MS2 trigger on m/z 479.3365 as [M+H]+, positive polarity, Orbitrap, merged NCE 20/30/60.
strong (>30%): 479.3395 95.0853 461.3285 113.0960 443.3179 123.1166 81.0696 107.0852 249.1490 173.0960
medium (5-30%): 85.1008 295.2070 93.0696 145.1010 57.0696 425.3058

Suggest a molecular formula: C28H46O6. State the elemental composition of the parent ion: C28H47O6+. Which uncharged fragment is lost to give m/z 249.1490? C13H26O3. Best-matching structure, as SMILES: CC(C)C(C)CC(O)C(C)(O)C1CCC2(O)C3=CC(=O)C4CC(O)C(O)CC4(C)C3CCC12C. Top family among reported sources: Polyporaceae.
